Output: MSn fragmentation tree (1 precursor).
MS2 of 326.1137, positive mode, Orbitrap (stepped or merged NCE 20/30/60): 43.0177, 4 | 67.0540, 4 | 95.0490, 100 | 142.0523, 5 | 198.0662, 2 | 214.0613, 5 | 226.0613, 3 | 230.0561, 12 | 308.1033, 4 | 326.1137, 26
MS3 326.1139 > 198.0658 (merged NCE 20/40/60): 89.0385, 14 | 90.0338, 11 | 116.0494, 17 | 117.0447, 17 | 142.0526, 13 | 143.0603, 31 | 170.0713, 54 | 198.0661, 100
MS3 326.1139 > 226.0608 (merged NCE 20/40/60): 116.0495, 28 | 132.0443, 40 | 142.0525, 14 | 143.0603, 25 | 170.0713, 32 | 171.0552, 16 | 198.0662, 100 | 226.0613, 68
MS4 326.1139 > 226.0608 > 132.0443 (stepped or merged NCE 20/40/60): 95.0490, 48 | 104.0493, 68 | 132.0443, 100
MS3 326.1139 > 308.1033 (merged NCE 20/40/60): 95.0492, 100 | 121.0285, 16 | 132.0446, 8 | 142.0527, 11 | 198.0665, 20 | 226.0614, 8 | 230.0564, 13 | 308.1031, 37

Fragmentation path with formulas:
C17H16N3O4+ -(C6H8O3)-> C11H8N3O+
C17H16N3O4+ -(C5H8O2)-> C12H8N3O2+ -(C4H2N2O)-> C8H6NO+
C17H16N3O4+ -(H2O)-> C17H14N3O3+
Note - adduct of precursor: [M+H]+. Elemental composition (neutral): C17H15N3O4. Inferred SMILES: c1c(NC(=O)Cc2ccc(C)o2)cccc1-n1ccc(C(=O)O)n1.
